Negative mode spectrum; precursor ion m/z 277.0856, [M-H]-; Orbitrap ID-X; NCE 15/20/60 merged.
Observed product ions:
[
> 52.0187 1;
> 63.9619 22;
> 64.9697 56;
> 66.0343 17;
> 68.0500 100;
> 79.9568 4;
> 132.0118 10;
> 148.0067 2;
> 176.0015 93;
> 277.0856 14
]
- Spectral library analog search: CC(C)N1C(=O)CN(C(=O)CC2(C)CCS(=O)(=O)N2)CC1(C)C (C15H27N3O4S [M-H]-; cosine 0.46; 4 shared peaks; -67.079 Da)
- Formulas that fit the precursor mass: C11H11FN6O2 (+0.4 ppm), C13H15ClN4O (-2.0 ppm), C10H18N2O5S (-2.8 ppm), C11H19O6P (+3.4 ppm); 18 CHNOPSFCl formulas within 5 ppm
- Elemental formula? C10H18N2O5S
- Main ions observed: 176.0015 C5H6NO4S-; 68.0500 C4H6N-; 66.0343 C4H4N-; 64.9697 HO2S-; 63.9619 O2S-
- Double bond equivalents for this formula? 3
- Which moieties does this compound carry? carboxylic acid; sulfonamide; morpholine
- Compound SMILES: C=CCC(NS(=O)(=O)N1CCOC(C)C1)C(=O)O
